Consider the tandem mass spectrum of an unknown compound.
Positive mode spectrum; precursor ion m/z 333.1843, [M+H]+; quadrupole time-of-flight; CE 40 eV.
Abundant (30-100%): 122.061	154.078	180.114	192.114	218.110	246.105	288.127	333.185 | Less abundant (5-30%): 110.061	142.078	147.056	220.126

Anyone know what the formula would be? C16H21FN6O. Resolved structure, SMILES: c1(F)c(CC)ncnc1N1CCC(c2cc(O)nc(N(C)C)n2)C1. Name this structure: 2-(dimethylamino)-6-[1-(6-ethyl-5-fluoropyrimidin-4-yl)pyrrolidin-3-yl]pyrimidin-4-ol.
